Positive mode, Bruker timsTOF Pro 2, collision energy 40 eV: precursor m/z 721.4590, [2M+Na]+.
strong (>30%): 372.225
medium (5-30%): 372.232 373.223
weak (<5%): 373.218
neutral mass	349.2365
formula	C19H31N3O3
